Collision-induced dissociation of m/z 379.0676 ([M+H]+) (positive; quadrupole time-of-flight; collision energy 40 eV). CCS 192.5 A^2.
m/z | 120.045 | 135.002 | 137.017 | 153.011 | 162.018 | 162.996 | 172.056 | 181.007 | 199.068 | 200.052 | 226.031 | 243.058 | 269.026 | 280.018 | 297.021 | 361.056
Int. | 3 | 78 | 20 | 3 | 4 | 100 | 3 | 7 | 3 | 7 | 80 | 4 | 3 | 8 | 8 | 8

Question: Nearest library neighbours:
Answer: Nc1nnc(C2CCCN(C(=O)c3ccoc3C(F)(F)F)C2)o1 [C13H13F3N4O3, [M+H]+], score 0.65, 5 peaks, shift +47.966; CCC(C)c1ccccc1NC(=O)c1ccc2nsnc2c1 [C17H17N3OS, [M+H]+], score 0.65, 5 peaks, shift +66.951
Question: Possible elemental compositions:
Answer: C16H12F2N4O3S (+1.3 ppm), C11H16F2O12 (-1.7 ppm), C19H8F6N2 (+3.1 ppm), C9H15ClF3N6O3P (+5.1 ppm); 182 CHNOPSFCl formulas within 10 ppm
Question: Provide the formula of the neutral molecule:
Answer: C16H12F2N4O3S
Question: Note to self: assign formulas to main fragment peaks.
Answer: 226.031 C10H6F2NO3+; 162.996 C7H3N2OS+; 135.002 C6H3N2S+
Question: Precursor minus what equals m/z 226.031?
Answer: C6H7N3S
Question: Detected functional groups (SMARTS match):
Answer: amide; benzene ring; pyridine; thiazole
Question: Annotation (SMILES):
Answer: NC(=O)c1ccc(OCC(F)F)c(NC(=O)c2nc3cccnc3s2)c1
